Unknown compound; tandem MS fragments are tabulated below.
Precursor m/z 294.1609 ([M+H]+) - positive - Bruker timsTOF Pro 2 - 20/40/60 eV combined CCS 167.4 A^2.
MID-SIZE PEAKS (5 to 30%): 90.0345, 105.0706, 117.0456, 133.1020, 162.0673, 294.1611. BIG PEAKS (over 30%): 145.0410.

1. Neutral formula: C18H19N3O
2. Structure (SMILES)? Cc1ccccc1CC(C)NC(=O)c1cccc2cn[nH]c12
